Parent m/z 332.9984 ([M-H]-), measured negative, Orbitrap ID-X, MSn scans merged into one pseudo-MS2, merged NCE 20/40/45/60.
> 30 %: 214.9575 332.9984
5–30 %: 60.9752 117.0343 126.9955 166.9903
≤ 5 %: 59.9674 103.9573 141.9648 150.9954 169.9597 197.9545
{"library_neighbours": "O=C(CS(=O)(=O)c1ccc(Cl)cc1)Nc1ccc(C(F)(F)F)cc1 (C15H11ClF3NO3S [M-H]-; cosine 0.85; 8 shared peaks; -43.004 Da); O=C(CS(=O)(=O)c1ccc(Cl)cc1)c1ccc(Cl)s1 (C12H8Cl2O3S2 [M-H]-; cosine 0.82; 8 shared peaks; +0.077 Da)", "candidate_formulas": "C17H4ClFN4O (-0.3 ppm), C17H3F5O2 (+1.1 ppm), C11H9Cl2F5N2 (-1.9 ppm), C16H11ClO4S (-2.9 ppm), C9H10N4O6S2 (+4.5 ppm); 57 CHNOPSFCl formulas within 5 ppm", "formula": "C16H11ClO4S", "fragments": "214.9575 C8H4ClO3S-, 117.0343 C8H5O-, 60.9752 CHOS-", "groups": "sulfone, ketone, benzene ring, furan, aryl chloride", "smiles": "c1cccc2oc(C(=O)CS(=O)(=O)c3ccc(Cl)cc3)cc12", "name": "1-(1-benzofuran-2-yl)-2-[(4-chlorophenyl)sulfonyl]ethanone"}
